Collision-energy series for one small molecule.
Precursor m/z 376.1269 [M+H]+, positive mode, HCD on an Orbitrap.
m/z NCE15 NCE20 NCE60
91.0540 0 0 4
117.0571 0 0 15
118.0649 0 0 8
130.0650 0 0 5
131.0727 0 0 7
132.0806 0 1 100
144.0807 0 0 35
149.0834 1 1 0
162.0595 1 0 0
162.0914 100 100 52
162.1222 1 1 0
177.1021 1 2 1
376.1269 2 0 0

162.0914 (C10H12NO+) dominates at low energy and 132.0806 (C9H10N+) at high energy.
Fragments: 162.0914 C10H12NO+, 144.0807 C10H10N+, 132.0806 C9H10N+, 117.0571 C8H7N+
Formula: C19H16F3N3O2
Smiles: OCC1CN(Cc2nc(-c3cccc(C(F)(F)F)c3)no2)c2ccccc21
